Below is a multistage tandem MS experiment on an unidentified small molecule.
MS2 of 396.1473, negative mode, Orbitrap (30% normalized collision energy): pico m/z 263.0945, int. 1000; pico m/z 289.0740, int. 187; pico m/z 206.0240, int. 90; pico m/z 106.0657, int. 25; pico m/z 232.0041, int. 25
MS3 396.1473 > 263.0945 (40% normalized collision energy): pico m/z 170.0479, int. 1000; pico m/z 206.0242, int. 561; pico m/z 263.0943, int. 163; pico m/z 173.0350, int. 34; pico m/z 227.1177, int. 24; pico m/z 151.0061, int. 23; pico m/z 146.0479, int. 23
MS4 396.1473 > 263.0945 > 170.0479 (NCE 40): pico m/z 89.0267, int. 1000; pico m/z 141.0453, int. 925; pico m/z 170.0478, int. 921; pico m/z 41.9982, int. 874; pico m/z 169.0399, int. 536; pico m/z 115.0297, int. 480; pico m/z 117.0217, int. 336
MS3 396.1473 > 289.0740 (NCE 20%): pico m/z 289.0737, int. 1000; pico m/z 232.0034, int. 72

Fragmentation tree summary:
C22H23ClN3O2- -(C8H7NO)-> C14H16ClN2O- -(C4H10Cl)-> C10H6N2O-
C22H23ClN3O2- -(C7H9N)-> C15H14ClN2O2-
{"adduct": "[M-H]-", "formula": "C22H24ClN3O2", "smiles": "Cc1cccc(NC(=O)CCc2nc3cc(Cl)ccc3n(CC(C)C)c2=O)c1", "name": "3-(7-chloro-4-isobutyl-3-oxo-3,4-dihydro-2-quinoxalinyl)-N-(3-methylphenyl)propanamide"}
